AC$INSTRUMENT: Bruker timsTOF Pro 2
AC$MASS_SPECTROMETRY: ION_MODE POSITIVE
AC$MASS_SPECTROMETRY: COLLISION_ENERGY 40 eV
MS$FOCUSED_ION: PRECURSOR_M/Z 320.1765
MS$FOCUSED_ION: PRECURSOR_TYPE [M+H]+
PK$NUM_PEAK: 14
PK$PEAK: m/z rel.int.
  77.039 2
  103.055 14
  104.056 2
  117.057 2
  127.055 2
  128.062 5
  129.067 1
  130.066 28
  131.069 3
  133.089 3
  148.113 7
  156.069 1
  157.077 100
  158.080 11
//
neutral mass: 319.1685
candidate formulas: C20H21N3O (+2.4 ppm), C10H19F2N9O (+3.6 ppm), C9H23F2N5O5 (+7.8 ppm), C11H24F3N3O4 (-8.4 ppm); 23 CHNOPSFCl formulas within 10 ppm
formula: C20H21N3O
fragments: 157.077 C10H9N2+, 148.113 C10H14N+, 130.066 C9H8N+, 103.055 C8H7+
name: N-(2-ethyl-6-methylphenyl)-2-(4-phenyl-1H-pyrazol-1-yl)acetamide
smiles: CCc1cccc(C)c1NC(=O)Cn1cc(-c2ccccc2)cn1
